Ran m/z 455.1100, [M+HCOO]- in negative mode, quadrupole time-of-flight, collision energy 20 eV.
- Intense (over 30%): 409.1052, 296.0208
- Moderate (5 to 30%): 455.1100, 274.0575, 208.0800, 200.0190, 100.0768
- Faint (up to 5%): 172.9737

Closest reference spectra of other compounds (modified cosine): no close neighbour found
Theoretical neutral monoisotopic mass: 410.1134
State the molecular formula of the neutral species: C19H23FN2O3S2
Putative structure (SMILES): CC(C)(C)C(=O)NCCc1ccc(S(=O)(=O)N2CCc3cc(F)ccc32)s1
